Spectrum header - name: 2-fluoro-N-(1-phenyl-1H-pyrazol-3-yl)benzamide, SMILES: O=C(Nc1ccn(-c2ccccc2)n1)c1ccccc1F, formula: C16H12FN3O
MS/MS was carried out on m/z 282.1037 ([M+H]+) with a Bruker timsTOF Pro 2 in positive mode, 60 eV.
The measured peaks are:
74.0150[123]
75.0229[279] [C6H3+]
77.0386[60] [C6H5+]
89.0388[437] [C7H5+]
90.0336[24] [C6H4N+]
95.0295[1000] [C6H4F+]
102.0339[20] [C7H4N+]
114.0348[36]
115.0420[126]
115.0547[44]
116.0499[424]
123.0246[580] [C7H4FO+]
142.0532[391]
264.0937[25] [C16H11FN3+]
